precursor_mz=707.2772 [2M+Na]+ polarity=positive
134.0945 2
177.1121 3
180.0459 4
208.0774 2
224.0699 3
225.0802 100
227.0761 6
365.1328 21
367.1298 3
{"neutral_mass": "342.1436", "formula": "C16H26N2O2S2", "groups": "amide; thiazole", "smiles": "CC1CCC(NC(=O)CS(=O)Cc2csc(C(C)C)n2)CC1", "name": "N-(4-methylcyclohexyl)-2-{[2-(propan-2-yl)-1,3-thiazol-4-yl]methanesulfinyl}acetamide", "instrument": "Bruker timsTOF Pro 2", "collision_energy": "60 eV", "ccs": "279.0"}
